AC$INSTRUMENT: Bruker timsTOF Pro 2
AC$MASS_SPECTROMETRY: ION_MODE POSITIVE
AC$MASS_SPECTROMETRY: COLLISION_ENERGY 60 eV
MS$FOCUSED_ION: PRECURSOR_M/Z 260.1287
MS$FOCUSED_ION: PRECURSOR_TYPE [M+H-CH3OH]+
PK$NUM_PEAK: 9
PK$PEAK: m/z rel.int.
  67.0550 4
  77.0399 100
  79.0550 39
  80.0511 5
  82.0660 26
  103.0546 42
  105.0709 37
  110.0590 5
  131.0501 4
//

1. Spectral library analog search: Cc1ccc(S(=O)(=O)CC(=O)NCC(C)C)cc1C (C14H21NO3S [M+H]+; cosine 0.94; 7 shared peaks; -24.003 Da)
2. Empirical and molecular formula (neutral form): C16H21NO4
3. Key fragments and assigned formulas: 110.0590 C6H8NO+, 105.0709 C8H9+, 103.0546 C8H7+, 82.0660 C5H8N+, 80.0511 C5H6N+, 79.0550 C6H7+, 77.0399 C6H5+, 67.0550 C5H7+
4. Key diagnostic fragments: 77.0399 = phenyl
5. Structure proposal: COCc1cccc(CC(=O)N2CCCC2CC(=O)O)c1
